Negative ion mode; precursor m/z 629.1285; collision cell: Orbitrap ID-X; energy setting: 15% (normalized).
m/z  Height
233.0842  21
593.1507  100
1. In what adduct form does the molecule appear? [M+Cl]-
2. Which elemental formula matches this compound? C27H30O15
3. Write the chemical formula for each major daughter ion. 593.1507 C27H29O15-
4. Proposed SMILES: O=c1cc(-c2ccc(O)cc2)oc2c(C3OC(CO)C(O)C(O)C3O)c(O)c(C3OC(CO)C(O)C(O)C3O)c(O)c12
5. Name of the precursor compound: Vicenin 2
